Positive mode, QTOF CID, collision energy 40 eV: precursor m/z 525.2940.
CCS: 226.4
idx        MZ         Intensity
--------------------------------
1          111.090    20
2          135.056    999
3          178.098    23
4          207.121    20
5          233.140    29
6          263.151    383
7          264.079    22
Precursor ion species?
[2M+H]+
Neutral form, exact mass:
262.1430
Molecular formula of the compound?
C13H18N4O2
Propose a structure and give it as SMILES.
CCC(=O)N1CCN(C(=O)c2cnn3c2CCC3)C1
